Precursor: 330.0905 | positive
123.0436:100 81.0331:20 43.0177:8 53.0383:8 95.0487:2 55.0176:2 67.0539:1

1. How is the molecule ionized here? [M+H]+
2. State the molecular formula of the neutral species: C16H15N3O3S
3. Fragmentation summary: 123.0436 C7H7O2+, 81.0331 C5H5O+, 53.0383 C4H5+
4. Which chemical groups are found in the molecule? amide; furan; thiophene
5. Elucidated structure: Cc1cc(C(=O)N2CC(c3nc(-c4ccsc4)no3)C2)c(C)o1
6. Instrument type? Orbitrap ID-X
7. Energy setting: 60% (normalized)
